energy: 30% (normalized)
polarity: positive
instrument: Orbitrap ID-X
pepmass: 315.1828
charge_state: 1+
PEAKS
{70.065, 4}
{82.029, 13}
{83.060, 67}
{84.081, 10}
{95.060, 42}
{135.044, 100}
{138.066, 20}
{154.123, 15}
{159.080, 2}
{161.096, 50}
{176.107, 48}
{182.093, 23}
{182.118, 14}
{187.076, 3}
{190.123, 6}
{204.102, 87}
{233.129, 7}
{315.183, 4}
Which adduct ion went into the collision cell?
[M+H]+
Neutral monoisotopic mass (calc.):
314.1743
Top-ranked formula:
C17H22N4O2
Degrees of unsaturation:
9
Structure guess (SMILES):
COc1cccc(C2CCCN2C(=O)NCc2cnn(C)c2)c1
